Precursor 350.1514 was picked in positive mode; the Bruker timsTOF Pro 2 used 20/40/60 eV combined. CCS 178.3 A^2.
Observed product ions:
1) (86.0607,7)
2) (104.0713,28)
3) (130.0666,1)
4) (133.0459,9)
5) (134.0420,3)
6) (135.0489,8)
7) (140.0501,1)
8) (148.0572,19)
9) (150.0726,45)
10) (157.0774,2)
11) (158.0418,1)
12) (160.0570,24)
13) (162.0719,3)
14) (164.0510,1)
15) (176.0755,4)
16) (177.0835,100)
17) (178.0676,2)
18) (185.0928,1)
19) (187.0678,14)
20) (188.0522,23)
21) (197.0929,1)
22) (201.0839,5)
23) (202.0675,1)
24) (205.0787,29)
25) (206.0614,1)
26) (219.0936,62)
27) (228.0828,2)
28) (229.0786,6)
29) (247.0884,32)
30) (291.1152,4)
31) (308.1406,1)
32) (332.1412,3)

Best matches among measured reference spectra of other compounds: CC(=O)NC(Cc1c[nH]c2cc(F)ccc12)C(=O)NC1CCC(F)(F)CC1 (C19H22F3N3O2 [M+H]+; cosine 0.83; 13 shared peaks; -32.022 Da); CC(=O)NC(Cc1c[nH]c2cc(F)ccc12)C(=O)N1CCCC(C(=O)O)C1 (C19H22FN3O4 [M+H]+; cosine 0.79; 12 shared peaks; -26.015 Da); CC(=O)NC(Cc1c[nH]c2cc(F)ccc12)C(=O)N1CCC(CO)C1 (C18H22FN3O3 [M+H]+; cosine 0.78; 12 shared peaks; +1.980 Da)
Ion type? [M+H]+
What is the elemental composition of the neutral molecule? C17H20FN3O4
What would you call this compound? 3-[2-acetamido-3-(6-fluoro-1H-indol-3-yl)propanamido]-2-methylpropanoic acid
Structure, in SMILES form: CC(=O)NC(Cc1c[nH]c2cc(F)ccc12)C(=O)NCC(C)C(=O)O
